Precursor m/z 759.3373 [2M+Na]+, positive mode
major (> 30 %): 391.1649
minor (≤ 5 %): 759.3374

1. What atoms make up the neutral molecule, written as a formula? C21H24N2O4
2. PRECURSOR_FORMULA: C42H48N4NaO8+
3. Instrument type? Bruker timsTOF Pro 2
4. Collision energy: 20 eV
5. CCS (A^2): 269.8
